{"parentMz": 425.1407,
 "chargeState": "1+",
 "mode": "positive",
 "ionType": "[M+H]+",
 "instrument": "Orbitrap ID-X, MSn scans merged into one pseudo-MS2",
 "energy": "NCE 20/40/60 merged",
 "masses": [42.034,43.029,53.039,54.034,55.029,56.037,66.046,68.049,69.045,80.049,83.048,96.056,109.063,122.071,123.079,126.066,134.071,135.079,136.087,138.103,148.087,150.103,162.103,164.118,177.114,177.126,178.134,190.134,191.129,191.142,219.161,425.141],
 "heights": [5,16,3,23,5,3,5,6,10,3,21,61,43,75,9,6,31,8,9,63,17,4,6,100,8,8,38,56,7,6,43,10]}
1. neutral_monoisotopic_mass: 424.1336
2. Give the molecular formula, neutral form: C19H25ClN4O3S
3. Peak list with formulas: 219.161 C12H19N4+, 190.134 C11H16N3+, 178.134 C10H16N3+, 164.118 C9H14N3+, 138.103 C7H12N3+, 122.071 C6H8N3+, 109.063 C5H7N3+, 96.056 C4H6N3+
4. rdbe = 9
5. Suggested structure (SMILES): COc1ccc(S(=O)(=O)N2CCCC(c3nnc4n3CCCCC4)C2)cc1Cl
